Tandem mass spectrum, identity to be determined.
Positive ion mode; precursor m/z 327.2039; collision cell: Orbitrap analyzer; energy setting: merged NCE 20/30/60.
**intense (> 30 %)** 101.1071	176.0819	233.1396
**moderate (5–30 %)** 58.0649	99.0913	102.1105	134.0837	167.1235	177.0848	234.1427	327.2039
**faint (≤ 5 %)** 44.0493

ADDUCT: [M+Na]+
NEUTRAL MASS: 304.2151
FORMULA: C18H28N2O2
RDBE: 6
GROUPS: urea, benzene ring
SMILES: Cc1ccccc1C(C)(C)CNC(=O)NC1CCCOCC1
